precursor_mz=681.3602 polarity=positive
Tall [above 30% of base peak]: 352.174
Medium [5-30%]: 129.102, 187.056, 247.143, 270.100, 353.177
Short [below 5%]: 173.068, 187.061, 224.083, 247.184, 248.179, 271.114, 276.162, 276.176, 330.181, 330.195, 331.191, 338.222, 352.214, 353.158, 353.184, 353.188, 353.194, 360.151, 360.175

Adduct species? [2M+Na]+
Composition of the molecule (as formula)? C17H23N5O2
Peak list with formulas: 352.174 C17H23N5NaO2+; 247.143 C14H19N2O2+
Connectivity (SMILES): Cc1nncn1CCNC(=O)c1ccnc(OC2CCCCC2)c1
Instrument: Bruker timsTOF Pro 2
Collision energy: 20/40/60 eV combined
